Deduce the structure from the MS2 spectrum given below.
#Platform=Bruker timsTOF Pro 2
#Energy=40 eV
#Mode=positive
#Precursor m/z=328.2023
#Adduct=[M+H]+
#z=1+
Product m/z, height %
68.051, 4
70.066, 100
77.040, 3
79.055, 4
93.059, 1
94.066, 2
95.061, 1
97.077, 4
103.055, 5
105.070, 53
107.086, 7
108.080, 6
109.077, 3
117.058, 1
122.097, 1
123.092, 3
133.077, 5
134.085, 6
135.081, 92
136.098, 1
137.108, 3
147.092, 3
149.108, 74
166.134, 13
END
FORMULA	C19H25N3O2
GROUPS	amide, methoxy, benzene ring, pyrrolidine, pyrazole
NAME	1-[2-(3,5-dimethyl-1H-pyrazol-4-yl)pyrrolidin-1-yl]-2-(2-methoxy-5-methylphenyl)ethan-1-one
SMILES	C1CCN(C(=O)Cc2cc(C)ccc2OC)C1c1c(C)n[nH]c1C
